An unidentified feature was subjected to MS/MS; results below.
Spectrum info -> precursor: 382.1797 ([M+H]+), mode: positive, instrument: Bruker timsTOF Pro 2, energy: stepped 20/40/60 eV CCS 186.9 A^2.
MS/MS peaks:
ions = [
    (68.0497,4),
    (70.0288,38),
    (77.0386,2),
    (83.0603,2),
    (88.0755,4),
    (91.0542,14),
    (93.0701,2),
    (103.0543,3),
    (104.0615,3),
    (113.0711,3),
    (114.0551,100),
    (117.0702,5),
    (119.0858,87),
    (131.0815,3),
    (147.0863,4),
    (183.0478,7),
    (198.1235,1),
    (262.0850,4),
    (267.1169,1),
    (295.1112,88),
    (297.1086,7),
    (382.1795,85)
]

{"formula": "C18H27N3O4S", "groups": "sulfonamide; urea; benzene ring; piperazine; morpholine", "smiles": "Cc1cc(C)c(S(=O)(=O)N2CCN(C(=O)N3CCOCC3)CC2)c(C)c1"}
